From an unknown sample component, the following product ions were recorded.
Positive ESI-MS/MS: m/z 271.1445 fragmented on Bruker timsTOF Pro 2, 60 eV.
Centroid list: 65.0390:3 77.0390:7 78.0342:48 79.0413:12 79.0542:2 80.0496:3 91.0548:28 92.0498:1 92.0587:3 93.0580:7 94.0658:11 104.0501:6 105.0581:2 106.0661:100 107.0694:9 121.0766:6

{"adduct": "[M+H]+", "neutral_mass": "270.1368", "precursor_ion": "C16H19N2O2+", "fragments": "106.0661 C7H8N+; 91.0548 C7H7+; 78.0342 C5H4N+", "diagnostic_ions": "77.0390 = phenyl", "formula": "C16H18N2O2", "rdbe": "9", "groups": "amide, benzene ring, pyridine", "smiles": "Cc1ccccc1OCC(=O)NCCc1ccccn1"}
